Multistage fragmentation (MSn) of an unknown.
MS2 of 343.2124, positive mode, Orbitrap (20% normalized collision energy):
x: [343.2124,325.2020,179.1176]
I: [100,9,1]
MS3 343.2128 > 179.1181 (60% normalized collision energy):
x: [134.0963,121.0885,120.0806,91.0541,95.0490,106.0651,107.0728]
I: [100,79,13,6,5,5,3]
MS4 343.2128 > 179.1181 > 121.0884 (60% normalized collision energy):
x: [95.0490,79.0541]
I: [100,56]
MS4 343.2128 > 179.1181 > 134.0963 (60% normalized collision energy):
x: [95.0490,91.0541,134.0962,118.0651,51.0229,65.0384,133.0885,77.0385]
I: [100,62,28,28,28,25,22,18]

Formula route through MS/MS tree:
C19H27N4O2+ -(C9H12N2O)-> C10H15N2O+ -(C2H4NO)-> C8H11N+
C19H27N4O2+ -(C9H12N2O)-> C10H15N2O+ -(CH3NO)-> C9H12N+
Question: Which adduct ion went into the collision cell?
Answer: [M+H]+
Question: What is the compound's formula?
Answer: C19H26N4O2
Question: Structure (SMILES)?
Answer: Cc1cc(CCC(=O)NC2CC(Cn3cccn3)CC2O)cc(C)n1
